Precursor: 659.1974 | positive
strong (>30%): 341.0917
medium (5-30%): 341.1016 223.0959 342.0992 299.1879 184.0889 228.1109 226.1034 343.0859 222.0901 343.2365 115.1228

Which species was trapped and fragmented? [2M+Na]+
MONOISOTOPIC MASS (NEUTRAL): 318.1038
State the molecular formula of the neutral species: C16H18N2O3S
What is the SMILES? Cc1ccc(NC(=O)c2cccc(CN)c2)cc1S(C)(=O)=O
Instrument: Bruker timsTOF Pro 2
CE: 60 eV
Collision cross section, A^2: 244.1
